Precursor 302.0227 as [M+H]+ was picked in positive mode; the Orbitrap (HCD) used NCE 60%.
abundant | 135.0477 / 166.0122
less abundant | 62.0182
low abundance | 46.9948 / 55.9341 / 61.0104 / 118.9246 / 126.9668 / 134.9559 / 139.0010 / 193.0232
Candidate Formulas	C8H10F2NO7P (-2.9 ppm), C14H8FN3S2 (+3.5 ppm), C7H13Cl2N5O2S (-4.2 ppm); 29 CHNOPSFCl formulas within 5 ppm
Formula	C14H8FN3S2
Precursor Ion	C14H9FN3S2+
Smiles	n1c(-c2cccs2)sc2nc(-c3ccc(F)cc3)cn12
